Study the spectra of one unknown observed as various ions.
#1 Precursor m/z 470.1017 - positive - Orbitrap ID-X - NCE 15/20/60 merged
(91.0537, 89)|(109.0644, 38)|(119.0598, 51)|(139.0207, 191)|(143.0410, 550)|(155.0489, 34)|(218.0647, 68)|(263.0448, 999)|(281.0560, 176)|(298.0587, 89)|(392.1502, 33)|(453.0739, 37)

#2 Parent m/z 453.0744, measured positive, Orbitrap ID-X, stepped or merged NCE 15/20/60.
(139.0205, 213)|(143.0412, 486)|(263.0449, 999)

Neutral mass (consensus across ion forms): 452.0679 from 470.1017 as [M+NH4]+, 452.0671 from 453.0744 as [M+H]+
{"formula": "C20H18F2N2O4S2", "fragments": "from the [M+H]+ precursor, 143.0412 C6H5F2N2+", "smiles": "Cc1ccc(S(=O)(=O)Nc2cc(F)c(F)cc2NS(=O)(=O)c2ccc(C)cc2)cc1"}
